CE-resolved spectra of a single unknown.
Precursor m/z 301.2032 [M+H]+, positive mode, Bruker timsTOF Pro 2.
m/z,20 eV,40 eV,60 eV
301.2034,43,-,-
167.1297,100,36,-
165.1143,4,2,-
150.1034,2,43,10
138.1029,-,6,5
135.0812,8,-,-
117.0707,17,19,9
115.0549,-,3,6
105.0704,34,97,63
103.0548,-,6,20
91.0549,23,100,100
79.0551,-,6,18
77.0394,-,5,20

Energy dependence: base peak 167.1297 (C8H15N4+) at low CE -> 91.0549 (C7H7+) at high CE.
1. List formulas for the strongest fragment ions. 167.1297 C8H15N4+; 150.1034 C8H12N3+; 117.0707 C9H9+; 105.0704 C8H9+; 103.0548 C8H7+; 91.0549 C7H7+; 79.0551 C6H7+; 77.0394 C6H5+
2. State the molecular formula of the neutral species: C17H24N4O
3. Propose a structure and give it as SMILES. Cc1cc(CNC(CCO)c2ccccc2)nc(N(C)C)n1
